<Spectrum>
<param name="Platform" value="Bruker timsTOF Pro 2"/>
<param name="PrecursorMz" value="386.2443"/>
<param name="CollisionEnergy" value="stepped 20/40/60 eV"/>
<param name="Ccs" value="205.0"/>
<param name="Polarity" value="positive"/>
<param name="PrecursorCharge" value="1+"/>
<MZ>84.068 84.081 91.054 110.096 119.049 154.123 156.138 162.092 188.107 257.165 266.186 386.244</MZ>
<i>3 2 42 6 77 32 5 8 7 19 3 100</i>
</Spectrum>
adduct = [M+H]+
neutral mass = 385.2365
precursor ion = C22H32N3O3+
fragments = 257.165 C16H21N2O+; 188.107 C12H14NO+; 162.092 C10H12NO+; 156.138 C9H18NO+; 154.123 C9H16NO+; 119.049 C8H7O+; 110.096 C7H12N+; 91.054 C7H7+
diagnostic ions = 84.081 = tetrahydropyridinium (piperidine type)
formula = C22H31N3O3
smiles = Cc1cccc(C(=O)N2CCN(C3CCCN(C4CCOCC4)C3=O)CC2)c1
